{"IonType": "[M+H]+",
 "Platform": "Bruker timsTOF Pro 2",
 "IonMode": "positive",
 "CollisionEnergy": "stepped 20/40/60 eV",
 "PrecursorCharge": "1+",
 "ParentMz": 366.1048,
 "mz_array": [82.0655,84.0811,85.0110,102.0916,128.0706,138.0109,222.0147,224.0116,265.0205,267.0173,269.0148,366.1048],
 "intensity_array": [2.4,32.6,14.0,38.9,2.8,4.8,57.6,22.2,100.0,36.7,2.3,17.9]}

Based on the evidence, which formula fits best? C17H20ClN3O2S. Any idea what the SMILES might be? CC1(O)CCN(C(=O)NCCc2csc(-c3ccc(Cl)cc3)n2)C1. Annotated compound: N-{2-[2-(4-chlorophenyl)-1,3-thiazol-4-yl]ethyl}-3-hydroxy-3-methylpyrrolidine-1-carboxamide.
